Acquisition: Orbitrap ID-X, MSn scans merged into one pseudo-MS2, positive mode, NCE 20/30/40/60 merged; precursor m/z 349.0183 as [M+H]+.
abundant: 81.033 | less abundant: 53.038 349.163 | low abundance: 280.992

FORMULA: C15H13BrN2O3
FRAGMENTS: 81.033 C5H5O+, 53.038 C4H5+
RDBE: 10
SMILES: O=C1CC(NCc2ccco2)C(=O)N1c1ccc(Br)cc1
